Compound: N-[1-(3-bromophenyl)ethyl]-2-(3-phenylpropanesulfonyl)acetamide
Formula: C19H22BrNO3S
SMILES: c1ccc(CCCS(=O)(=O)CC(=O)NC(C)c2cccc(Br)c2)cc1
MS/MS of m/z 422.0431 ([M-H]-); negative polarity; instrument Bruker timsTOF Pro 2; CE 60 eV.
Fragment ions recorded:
63.963 10.9%; 77.978 37.8%; 78.987 26.0%; 93.002 100.0%
CCS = 193.5
